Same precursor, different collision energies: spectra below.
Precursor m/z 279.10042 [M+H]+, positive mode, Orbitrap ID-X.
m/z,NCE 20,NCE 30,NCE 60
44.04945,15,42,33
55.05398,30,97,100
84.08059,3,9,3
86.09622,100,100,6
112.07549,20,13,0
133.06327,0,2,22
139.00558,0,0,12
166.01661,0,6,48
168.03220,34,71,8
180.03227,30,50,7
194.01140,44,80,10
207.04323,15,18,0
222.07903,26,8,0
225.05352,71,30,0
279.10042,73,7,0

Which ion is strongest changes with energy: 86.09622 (C5H12N+) at the low end, 55.05398 (C4H7+) at the high end.
{"fragments": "225.05352 C9H10ClN4O+, 207.04323 C9H8ClN4+, 194.01140 C8H5ClN3O+, 168.03220 C7H7ClN3+, 166.01661 C7H5ClN3+, 133.06327 C7H7N3+, 112.07549 C6H10NO+, 86.09622 C5H12N+", "formula": "C13H15ClN4O", "smiles": "CN(CC1CC1)C(=O)Nc1ccc(Cl)c2cn[nH]c12"}
